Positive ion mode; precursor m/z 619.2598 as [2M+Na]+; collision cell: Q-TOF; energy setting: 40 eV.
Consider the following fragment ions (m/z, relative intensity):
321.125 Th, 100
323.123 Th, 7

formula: C14H22N2O3S
